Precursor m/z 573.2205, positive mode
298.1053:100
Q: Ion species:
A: [2M+Na]+
Q: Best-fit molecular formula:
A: C15H17NO4
Q: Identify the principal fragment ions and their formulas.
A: 298.1053 C15H17NNaO4+
Q: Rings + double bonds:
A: 8
Q: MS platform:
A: Bruker timsTOF Pro 2
Q: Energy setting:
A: 40 eV
Q: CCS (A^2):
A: 240.4
